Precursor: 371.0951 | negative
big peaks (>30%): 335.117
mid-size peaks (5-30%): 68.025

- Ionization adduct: [M+Cl]-
- So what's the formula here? C15H20N4O3S
- Which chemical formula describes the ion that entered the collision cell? C15H20ClN4O3S-
- Interpreted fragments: 335.117 C15H19N4O3S-
- Degree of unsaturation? 8
- Which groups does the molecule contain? ketone, sulfonamide, benzene ring
- SMILES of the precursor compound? CC(=O)c1ccc(S(=O)(=O)NC(Cn2nccn2)C(C)C)cc1
- Instrument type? Orbitrap ID-X
- CE: 15% (normalized)
